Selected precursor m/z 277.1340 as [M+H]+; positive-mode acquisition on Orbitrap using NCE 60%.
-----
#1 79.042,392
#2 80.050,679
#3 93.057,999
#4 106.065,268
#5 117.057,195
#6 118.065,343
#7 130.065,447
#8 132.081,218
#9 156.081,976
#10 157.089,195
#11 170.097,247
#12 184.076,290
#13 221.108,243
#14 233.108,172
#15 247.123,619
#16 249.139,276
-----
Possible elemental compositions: C10H18ClFN6 (+0.6 ppm), C18H16N2O (+1.7 ppm), C8H17FN8S (-5.0 ppm), C17H21ClO (-5.0 ppm); 12 CHNOPSFCl formulas within 5 ppm. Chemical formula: C18H16N2O. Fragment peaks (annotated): 247.123 C17H15N2+; 156.081 C11H10N+; 130.065 C9H8N+; 80.050 C5H6N+; 79.042 C5H5N+. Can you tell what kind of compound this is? Pyridines and derivatives. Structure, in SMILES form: O=C1C(=Cc2ccncc2)CCCC1=Cc1ccncc1. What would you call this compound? SC66.
